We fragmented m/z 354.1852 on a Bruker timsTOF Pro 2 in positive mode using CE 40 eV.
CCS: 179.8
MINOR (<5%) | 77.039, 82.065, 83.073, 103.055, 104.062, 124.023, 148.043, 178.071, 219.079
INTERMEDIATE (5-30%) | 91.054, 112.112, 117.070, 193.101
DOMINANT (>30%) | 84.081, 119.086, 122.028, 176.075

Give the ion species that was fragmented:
[M+H]+
Candidate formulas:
C17H27N3O3S (+1.7 ppm), C16H29ClFNO4 (+2.9 ppm), C16H30Cl2FN3 (-6.1 ppm), C19H25F2NO3 (-6.6 ppm), C17H24FN3O4 (+8.0 ppm); 43 CHNOPSFCl formulas within 10 ppm
Give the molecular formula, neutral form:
C17H27N3O3S
Determine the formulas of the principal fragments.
176.075 C7H14NO2S+; 122.028 C3H8NO2S+; 119.086 C9H11+; 91.054 C7H7+; 84.081 C5H10N+
Key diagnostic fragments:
91.054 = benzyl/tropylium, 84.081 = tetrahydropyridinium (piperidine type)
Functional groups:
sulfonamide; urea; benzene ring; piperidine
Which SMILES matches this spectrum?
C1(NC(=O)NC(C)c2ccccc2C)CCN(S(=O)(=O)CC)CC1
